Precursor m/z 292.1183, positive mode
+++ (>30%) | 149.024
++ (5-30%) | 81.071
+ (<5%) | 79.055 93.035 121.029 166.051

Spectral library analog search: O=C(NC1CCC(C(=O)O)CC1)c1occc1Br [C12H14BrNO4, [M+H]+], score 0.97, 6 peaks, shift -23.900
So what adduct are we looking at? [M+H]+
How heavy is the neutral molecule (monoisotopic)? 291.1107
Possible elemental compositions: C15H17NO5 (+1.2 ppm), C16H13N5O (-3.4 ppm), C13H14FN5O2 (-7.3 ppm), C19H17NS (+9.8 ppm); 27 CHNOPSFCl formulas within 10 ppm
What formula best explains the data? C15H17NO5
Structural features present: carboxylic acid, amide, benzene ring
Which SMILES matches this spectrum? C1CC(C(=O)O)CCC1NC(=O)c1cccc2c1OCO2
Instrument: Bruker timsTOF Pro 2
CE: 40 eV
CCS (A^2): 165.9
